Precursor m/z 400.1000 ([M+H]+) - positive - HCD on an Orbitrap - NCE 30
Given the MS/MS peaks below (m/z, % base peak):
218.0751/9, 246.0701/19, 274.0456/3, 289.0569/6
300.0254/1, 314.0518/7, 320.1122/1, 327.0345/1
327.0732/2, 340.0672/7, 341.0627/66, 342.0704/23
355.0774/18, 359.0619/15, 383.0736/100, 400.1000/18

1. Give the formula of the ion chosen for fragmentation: C19H19ClN5OS+
2. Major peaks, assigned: 383.0736 C19H16ClN4OS+, 355.0774 C18H16ClN4S+, 341.0627 C17H14ClN4S+, 246.0701 C12H12N3OS+, 218.0751 C11H12N3S+
3. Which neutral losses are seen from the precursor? H3N (ammonia) to 383.0736, CH3NO (formamide (or NH3 + CO)) to 355.0774
4. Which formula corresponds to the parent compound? C19H18ClN5OS
5. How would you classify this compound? Organoheterocyclic compounds > Thienodiazepines
6. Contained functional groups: amide, benzene ring, thiophene, aryl chloride
7. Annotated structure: Cc1sc2c(c1C)C(c1ccc(Cl)cc1)=NC(CC(N)=O)c1nnc(C)n1-2
